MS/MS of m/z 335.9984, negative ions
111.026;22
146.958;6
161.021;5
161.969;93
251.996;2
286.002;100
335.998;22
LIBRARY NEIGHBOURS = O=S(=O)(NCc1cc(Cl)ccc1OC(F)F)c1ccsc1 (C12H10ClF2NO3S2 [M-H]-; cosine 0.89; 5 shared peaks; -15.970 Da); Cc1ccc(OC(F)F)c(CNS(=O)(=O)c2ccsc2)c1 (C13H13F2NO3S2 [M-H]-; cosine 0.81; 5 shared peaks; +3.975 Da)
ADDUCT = [M-H]-
NEUTRAL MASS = 337.0054
CANDIDATE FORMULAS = C12H2F3N5O4 (-0.6 ppm), C12H10F3NO3S2 (+0.8 ppm), C9H15Cl2F2N3S2 (+1.3 ppm), C7H14ClFN3O5PS (-2.2 ppm); 94 CHNOPSFCl formulas within 10 ppm
FORMULA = C12H10F3NO3S2
FRAGMENTS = 286.002 C11H9FNO3S2-, 161.969 C4H4NO2S2-, 146.958 C4H3O2S2-
GROUPS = sulfonamide; benzene ring; thiophene; aryl fluoride
SMILES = O=S(=O)(NCc1c(F)cccc1OC(F)F)c1ccsc1
INSTRUMENT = Bruker timsTOF Pro 2
COLLISION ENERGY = 20 eV
CCS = 162.2
